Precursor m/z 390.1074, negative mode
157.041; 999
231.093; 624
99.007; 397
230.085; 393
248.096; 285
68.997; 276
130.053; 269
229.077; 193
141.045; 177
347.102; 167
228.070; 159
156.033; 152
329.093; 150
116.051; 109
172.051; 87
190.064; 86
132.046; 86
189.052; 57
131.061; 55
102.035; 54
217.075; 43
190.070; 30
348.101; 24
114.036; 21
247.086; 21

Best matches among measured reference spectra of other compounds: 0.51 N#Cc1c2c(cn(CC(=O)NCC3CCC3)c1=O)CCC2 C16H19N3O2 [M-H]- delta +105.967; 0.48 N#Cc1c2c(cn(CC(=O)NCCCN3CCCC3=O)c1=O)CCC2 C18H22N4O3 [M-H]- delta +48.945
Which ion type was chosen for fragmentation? [M-H]-
Neutral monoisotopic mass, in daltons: 391.1144
Anyone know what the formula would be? C19H16F3N3O3
Precursor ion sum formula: C19H15F3N3O3-
Which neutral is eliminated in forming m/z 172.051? C10H9F3O2
Detected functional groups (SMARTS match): amide, benzene ring, trifluoromethyl
SMILES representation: Cc1cc(-c2nnco2)ccc1NC(=O)c1ccc(COCC(F)(F)F)cc1
Which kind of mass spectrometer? Bruker timsTOF Pro 2
Energy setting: 60 eV
CCS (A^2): 197.1
